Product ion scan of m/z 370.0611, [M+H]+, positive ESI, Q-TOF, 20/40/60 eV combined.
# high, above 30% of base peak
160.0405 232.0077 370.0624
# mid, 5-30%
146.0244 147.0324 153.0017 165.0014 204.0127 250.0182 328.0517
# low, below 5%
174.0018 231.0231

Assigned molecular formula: C16H11N5O4S. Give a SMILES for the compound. Cc1nc(Cc2noc(-c3csc(-c4ccc5c(c4)OCO5)n3)n2)no1.
